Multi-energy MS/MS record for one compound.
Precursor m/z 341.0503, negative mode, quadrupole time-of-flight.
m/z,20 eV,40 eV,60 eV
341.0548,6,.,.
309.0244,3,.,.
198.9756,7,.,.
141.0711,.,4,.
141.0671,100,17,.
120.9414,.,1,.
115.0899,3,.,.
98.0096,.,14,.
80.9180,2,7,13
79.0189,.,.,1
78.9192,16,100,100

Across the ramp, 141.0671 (C6H9N2O2-) is the base peak at the low end and 78.9192 (Br-) at the high end.
Adduct: [M-H]-
Fragments: 141.0671 C6H9N2O2-; 78.9192 Br-
Formula: C14H19BrN2O3
Smiles: COc1ccc(Br)cc1CC(=O)NC(C(N)=O)C(C)C
